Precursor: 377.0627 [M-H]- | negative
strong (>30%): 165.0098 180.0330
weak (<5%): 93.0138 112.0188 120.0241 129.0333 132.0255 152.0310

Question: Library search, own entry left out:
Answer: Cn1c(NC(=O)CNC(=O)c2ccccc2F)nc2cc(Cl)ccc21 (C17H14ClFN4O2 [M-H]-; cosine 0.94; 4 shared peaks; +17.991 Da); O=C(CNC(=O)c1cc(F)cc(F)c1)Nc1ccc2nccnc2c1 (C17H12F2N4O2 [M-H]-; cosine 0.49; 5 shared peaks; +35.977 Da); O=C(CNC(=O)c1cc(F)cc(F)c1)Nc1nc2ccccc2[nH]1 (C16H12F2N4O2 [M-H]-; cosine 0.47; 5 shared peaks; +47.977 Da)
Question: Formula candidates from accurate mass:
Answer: C17H13ClF2N4O2 (+1.2 ppm), C11H12F2N6O7 (-9.5 ppm), C19H16F2O4S (-9.9 ppm); 175 CHNOPSFCl formulas within 10 ppm
Question: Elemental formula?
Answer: C17H13ClF2N4O2
Question: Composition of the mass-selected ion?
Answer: C17H12ClF2N4O2-
Question: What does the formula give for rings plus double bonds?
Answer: 12
Question: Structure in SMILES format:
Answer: Cn1c(NC(=O)CNC(=O)c2ccc(F)cc2F)nc2cc(Cl)ccc21
Question: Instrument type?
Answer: Bruker timsTOF Pro 2
Question: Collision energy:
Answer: 60 eV
Question: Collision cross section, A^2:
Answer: 190.3
